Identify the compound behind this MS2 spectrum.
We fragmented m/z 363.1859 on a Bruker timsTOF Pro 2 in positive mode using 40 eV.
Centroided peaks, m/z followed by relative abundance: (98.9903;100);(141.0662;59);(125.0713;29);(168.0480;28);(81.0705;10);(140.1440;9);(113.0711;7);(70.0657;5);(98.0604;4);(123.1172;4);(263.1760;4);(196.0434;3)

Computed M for [M+H]+: 363.1859 - 1.0073 = 362.1786
Elemental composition C18H26N4O2S (+2.7 ppm, RDBE 8), picked from 58 formulas within 10 ppm.
Going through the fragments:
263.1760 C15H23N2O2+, loss of C3H4N2S
141.0662 C6H9N2O2+, loss of C12H18N2S
140.1440 C9H18N+, loss of C9H9N3O2S
125.0713 C6H9N2O+, loss of C12H18N2OS
123.1172 C9H15+, loss of C9H12N4O2S
113.0711 C5H9N2O+, loss of C13H18N2OS
98.0604 C5H8NO+, loss of C13H19N3OS
81.0705 C6H9+, loss of C12H18N4O2S
70.0657 C4H8N+, loss of C14H19N3O2S; pyrrolinium (proline/pyrrolidine immonium)
Parts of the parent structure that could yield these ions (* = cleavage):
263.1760 *C(=O)N1CCCC1C(=O)N1CCCC1C1CCCC1
140.1440 *N1CCCC1C1CCCC1
123.1172 *CCCC(*)C1CCCC1
81.0705 *C(*)C1CCCC1
Best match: Cc1nnsc1C(=O)N1CCCC1C(=O)N1CCCC1C1CCCC1 [C18H26N4O2S]
